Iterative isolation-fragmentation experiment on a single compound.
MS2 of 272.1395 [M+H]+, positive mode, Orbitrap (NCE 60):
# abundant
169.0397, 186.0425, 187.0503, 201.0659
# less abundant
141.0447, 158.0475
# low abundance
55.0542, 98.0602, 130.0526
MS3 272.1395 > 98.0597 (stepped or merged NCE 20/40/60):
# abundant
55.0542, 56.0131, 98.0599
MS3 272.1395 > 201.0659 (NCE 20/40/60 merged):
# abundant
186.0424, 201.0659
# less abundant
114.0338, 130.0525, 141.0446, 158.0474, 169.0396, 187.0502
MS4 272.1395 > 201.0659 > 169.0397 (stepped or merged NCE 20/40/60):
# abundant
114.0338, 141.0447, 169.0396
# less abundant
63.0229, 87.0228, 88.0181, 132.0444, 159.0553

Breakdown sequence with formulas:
C15H18N3O2+ -(C10H10N2O)-> C5H8NO+
C15H18N3O2+ -(C4H9N)-> C11H9N2O2+ -(CH4O)-> C10H5N2O+
Q: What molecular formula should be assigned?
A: C15H17N3O2
Q: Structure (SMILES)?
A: COc1ccc2cc(NC(=O)N3CCCC3)ccc2n1
